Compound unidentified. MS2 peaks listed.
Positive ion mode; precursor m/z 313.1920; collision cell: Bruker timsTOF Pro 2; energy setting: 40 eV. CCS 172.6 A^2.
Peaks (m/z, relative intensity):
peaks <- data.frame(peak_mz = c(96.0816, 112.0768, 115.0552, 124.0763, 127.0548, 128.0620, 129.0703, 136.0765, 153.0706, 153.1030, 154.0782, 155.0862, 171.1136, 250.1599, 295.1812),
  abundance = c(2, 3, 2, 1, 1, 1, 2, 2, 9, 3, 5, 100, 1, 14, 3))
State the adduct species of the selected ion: [M+H]+
Which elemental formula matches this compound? C19H24N2O2
SMILES: NC(=O)CC1(O)CCCN(CCc2ccc3ccccc3c2)C1
